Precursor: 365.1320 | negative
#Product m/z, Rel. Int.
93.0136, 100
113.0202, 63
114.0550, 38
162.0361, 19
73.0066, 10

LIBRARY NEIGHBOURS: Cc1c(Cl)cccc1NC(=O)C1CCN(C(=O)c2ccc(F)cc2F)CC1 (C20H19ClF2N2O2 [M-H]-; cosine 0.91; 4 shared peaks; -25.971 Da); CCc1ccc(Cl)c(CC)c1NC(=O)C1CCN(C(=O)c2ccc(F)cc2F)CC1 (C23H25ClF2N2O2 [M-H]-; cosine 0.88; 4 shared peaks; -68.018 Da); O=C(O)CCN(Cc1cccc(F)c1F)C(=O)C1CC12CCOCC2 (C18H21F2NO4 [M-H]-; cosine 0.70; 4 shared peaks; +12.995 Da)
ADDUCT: [M-H]-
FORMULA: C18H20F2N2O4
FRAGMENTS: 114.0550 C5H8NO2-; 113.0202 C6H3F2-; 93.0136 C6H2F-
GROUPS: carboxylic acid, amide, benzene ring, piperidine, aryl fluoride
SMILES: O=C(NCC1(C(=O)O)CC1)C1CCN(C(=O)c2ccc(F)cc2F)CC1
INSTRUMENT: Bruker timsTOF Pro 2
COLLISION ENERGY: 60 eV
CCS: 193.8
